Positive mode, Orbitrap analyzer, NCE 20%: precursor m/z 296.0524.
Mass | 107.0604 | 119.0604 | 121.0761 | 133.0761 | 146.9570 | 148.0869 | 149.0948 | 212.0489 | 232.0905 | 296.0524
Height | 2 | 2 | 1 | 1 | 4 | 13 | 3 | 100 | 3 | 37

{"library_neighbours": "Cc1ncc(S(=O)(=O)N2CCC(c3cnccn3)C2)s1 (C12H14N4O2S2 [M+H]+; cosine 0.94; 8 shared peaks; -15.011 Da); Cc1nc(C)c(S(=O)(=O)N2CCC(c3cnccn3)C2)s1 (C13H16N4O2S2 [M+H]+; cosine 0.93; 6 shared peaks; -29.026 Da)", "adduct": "[M+H]+", "neutral_mass": "295.0449", "candidate_formulas": "C12H13N3O2S2 (+0.7 ppm), C9H14NO8P (-2.0 ppm), C7H8F3N7OS (-4.0 ppm), C9H11F6NOS (-4.8 ppm), C6H16Cl2FN5OS (+4.9 ppm); 30 CHNOPSFCl formulas within 5 ppm", "formula": "C12H13N3O2S2", "precursor_ion": "C12H14N3O2S2+", "fragments": "212.0489 C8H10N3O2S+; 148.0869 C8H10N3+; 146.9570 C4H3O2S2+", "rdbe": "8", "groups": "sulfonamide, pyrrolidine, thiophene", "smiles": "C1C(c2cnccn2)CCN1S(=O)(=O)c1cccs1"}
